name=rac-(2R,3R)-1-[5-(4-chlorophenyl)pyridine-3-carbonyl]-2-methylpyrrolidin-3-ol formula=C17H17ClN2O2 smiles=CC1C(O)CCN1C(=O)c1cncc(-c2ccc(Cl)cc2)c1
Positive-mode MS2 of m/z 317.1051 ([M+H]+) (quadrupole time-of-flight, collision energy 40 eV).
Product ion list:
strong (>30%): 218.037 [C12H9ClNO+]
medium (5-30%): 100.076 [C5H10NO+] 154.066 [C11H8N+] 155.073 [C11H9N+] 188.026 [C11H7ClN+] 190.042 [C11H9ClN+] 245.048 [C13H10ClN2O+] 317.106 [C17H18ClN2O2+]
weak (<5%): 128.062 189.034
